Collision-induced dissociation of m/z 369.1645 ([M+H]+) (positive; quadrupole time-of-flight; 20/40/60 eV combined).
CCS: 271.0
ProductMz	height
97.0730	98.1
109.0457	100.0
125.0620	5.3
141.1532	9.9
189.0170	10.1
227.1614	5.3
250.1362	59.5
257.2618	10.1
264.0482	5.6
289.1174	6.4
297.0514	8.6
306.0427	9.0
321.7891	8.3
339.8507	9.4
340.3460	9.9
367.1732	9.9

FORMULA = C18H25FN2O3S
RDBE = 7
SMILES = CCCCS(=O)(=O)N1CCCC1C(=O)NC1CCc2cc(F)ccc21
